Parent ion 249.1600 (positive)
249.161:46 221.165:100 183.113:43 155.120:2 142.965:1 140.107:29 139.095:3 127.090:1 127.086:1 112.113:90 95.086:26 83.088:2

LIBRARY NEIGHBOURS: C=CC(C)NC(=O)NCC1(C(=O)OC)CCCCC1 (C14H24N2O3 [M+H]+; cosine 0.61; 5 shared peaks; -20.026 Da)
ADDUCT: [M+H-CH3OH]+
FORMULA: C15H24N2O3
PRECURSOR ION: C14H21N2O2+
SMILES: COC(=O)C1(CNC(=O)NC2CC=CC2)CCCCC1
INSTRUMENT: Bruker timsTOF Pro 2
COLLISION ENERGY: 20 eV
CCS: 158.6
